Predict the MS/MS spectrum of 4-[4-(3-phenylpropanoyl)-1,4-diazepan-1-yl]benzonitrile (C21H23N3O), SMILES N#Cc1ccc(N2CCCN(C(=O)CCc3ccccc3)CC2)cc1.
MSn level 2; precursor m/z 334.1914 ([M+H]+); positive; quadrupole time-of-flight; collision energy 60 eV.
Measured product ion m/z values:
77.0388 <25>  79.0547 <22>  91.0546 <49>  103.0546 <21>  104.0517 <9>  105.0704 <100>  118.0653 <3>  128.0504 <3>  131.0609 <37>  143.0607 <6>  145.0767 <41>  157.0771 <3>  159.0916 <10>  174.1044 <6>  202.1348 <8>
CCS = 177.6
